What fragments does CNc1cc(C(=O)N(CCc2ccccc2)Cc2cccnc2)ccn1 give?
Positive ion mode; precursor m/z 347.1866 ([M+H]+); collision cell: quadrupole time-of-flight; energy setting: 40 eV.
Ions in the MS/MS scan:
80.051:31 92.050:36 93.058:31 94.066:99 105.071:89 107.061:58 108.069:100 109.076:27 135.056:72 164.083:86 254.129:59 347.187:93
Ion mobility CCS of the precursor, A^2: 185.1
